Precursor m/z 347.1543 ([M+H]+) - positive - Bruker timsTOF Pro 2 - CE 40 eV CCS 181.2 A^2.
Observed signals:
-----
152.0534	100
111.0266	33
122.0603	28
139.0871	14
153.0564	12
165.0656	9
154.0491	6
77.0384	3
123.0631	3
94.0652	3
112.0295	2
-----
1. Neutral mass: 346.1463
2. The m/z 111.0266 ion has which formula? C6H7S+
3. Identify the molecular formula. C17H22N4O2S
4. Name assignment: 1-[(6-methoxypyridin-2-yl)methyl]-3-methyl-3-(2-methyl-4,5,6,7-tetrahydro-1,3-benzothiazol-7-yl)urea
5. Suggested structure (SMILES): COc1cccc(CNC(=O)N(C)C2CCCc3nc(C)sc32)n1
